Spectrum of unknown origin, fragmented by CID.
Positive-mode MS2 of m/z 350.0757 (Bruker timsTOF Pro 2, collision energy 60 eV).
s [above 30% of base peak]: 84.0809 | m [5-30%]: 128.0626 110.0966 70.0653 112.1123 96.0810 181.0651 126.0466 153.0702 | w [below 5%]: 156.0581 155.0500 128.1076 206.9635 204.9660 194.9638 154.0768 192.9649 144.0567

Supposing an [M+H]+ ion, M works out to 350.0757 - 1.0073 = 349.0684 Da.
Elemental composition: C17H20BrNO2, +2.0 ppm, RDBE 8.
Going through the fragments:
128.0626 C10H8+, loss of C7H13BrNO2
112.1123 C7H14N+, loss of C10H7BrO2
110.0966 C7H12N+, loss of C10H9BrO2
84.0809 C5H10N+, loss of C12H11BrO2
70.0653 C4H8N+, loss of C13H13BrO2; pyrrolinium (proline/pyrrolidine immonium)
The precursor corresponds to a C17H20BrNO2 species with structure OC(COc1ccc2cc(Br)ccc2c1)CN1CCCC1.
